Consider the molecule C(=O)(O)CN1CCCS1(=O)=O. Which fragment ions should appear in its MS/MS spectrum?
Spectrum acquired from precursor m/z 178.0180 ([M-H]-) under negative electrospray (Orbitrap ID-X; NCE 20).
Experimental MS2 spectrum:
63.962	1.00
64.970	0.22
74.024	0.03
114.056	0.04
134.028	0.37
178.018	0.78
